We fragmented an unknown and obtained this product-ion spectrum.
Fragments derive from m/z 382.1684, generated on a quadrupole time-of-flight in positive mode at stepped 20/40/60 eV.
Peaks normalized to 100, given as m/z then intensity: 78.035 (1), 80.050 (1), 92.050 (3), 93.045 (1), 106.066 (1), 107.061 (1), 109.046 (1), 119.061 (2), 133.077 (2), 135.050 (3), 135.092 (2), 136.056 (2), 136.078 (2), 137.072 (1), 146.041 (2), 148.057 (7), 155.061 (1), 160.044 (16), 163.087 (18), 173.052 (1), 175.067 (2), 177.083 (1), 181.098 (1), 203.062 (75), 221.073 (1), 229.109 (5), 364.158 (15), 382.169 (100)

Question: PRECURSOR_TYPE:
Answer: [M+H]+
Question: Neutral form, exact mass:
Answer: 381.1601
Question: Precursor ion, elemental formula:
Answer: C20H21FN5O2+
Question: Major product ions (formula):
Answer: 364.158 C20H19FN5O+; 203.062 C11H8FN2O+; 160.044 C9H5FN2+
Question: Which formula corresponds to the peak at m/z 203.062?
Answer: C11H8FN2O+
Question: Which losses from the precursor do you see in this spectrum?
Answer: H2O (water) to 364.158
Question: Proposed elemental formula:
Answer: C20H20FN5O2
Question: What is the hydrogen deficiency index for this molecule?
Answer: 13
Question: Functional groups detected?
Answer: amide, aniline nitrogen, benzene ring, pyridine, morpholine, pyrazole, aryl fluoride
Question: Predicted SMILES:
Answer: Cc1cc(F)ccc1-n1ccc(C(=O)Nc2ccc(N3CCOCC3)cn2)n1
